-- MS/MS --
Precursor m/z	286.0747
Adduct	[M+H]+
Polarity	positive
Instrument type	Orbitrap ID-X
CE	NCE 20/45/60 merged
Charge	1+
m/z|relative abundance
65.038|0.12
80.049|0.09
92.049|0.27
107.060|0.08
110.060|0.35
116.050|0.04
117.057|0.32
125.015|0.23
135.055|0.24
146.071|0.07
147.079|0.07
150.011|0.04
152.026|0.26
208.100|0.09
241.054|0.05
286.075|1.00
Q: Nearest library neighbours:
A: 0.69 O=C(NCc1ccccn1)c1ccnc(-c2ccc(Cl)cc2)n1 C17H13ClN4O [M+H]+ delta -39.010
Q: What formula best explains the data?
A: C15H12ClN3O
Q: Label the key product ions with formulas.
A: 208.100 C14H12N2+; 152.026 C8H7ClN+; 147.079 C8H9N3+; 146.071 C8H8N3+; 125.015 C7H6Cl+; 117.057 C8H7N+; 107.060 C6H7N2+; 92.049 C6H6N+
Q: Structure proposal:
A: Nc1cccc(Nc2ncc(-c3ccc(Cl)cc3)o2)c1
Q: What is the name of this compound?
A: SIRT7 inhibitor 97491
